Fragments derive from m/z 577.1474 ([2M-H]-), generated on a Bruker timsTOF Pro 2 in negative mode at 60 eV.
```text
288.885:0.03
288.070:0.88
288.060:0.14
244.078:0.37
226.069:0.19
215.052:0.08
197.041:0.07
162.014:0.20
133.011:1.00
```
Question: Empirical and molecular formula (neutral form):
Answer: C15H15NO3S
Question: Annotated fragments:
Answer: 288.070 C15H14NO3S-; 226.069 C14H12NS-; 162.014 C9H6OS-; 133.011 C8H5S-
Question: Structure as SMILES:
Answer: O=C(O)C1CCN(C(=O)c2csc3ccccc23)CC1
